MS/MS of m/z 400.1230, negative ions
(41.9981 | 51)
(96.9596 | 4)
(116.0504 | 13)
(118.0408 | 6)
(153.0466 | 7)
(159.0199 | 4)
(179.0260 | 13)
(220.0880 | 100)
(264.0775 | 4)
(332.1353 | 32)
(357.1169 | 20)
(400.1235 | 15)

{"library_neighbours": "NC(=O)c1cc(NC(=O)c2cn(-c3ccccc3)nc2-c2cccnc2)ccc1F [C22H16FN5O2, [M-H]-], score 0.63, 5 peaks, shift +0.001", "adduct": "[M-H]-", "neutral_mass": "401.1288", "candidate_formulas": "C12H22F6N3O3P (-0.1 ppm), C20H21FN3O3P (-0.4 ppm), C22H16FN5O2 (+3.7 ppm); 68 CHNOPSFCl formulas within 5 ppm", "formula": "C22H16FN5O2", "fragments": "357.1169 C21H14FN4O-; 220.0880 C14H10N3-; 179.0260 C8H4FN2O2-; 159.0199 C8H3N2O2-; 41.9981 CNO-", "diagnostic_ions": "41.9981 = cyanate", "smiles": "NC(=O)c1cc(NC(=O)c2cn(-c3ccccc3)nc2-c2ccncc2)ccc1F", "instrument": "Orbitrap ID-X", "collision_energy": "30% (normalized)"}
